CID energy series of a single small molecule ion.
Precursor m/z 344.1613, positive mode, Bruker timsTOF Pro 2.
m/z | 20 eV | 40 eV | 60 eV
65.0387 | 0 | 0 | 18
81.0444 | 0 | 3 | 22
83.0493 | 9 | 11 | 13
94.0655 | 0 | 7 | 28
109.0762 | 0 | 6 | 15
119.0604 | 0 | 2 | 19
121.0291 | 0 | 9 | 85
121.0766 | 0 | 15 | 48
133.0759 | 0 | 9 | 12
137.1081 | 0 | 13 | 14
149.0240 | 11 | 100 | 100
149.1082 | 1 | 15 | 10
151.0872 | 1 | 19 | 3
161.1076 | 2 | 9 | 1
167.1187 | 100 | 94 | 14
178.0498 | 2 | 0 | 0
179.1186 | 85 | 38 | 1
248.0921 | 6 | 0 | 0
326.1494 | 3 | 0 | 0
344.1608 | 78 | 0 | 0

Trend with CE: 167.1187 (C9H15N2O+) dominant early, 149.0240 (C8H5O3+) dominant late.
{"adduct": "[M+H]+", "formula": "C18H21N3O4", "smiles": "CCn1nccc1C1OCCC1CNC(=O)c1cccc(C(=O)O)c1", "name": "3-({[(2R,3S)-2-(1-ethyl-1H-pyrazol-5-yl)oxolan-3-yl]methyl}carbamoyl)benzoic acid"}
